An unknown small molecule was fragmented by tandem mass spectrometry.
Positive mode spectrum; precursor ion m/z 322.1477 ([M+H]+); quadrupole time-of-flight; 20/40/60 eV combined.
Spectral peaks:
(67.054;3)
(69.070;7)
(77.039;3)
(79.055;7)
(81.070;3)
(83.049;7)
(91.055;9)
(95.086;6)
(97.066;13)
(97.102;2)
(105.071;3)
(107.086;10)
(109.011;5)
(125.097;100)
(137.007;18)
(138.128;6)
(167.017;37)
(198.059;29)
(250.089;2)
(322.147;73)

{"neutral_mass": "321.1399", "precursor_ion": "C17H24NO3S+", "fragments": "198.059 C9H12NO2S+; 167.017 C8H7O2S+; 125.097 C8H13O+", "formula": "C17H23NO3S", "rdbe": "7", "groups": "amide; thiophene", "smiles": "CN(C(=O)c1cc2c(s1)CCOC2)C1C2CCOC2C1(C)C"}
